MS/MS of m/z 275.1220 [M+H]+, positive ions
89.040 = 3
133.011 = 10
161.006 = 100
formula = C15H18N2OS
fragments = 161.006 C9H5OS+; 133.011 C8H5S+
smiles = CC1(N)CCN(C(=O)c2csc3ccccc23)CC1
instrument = Bruker timsTOF Pro 2
collision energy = 40 eV
ccs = 164.4
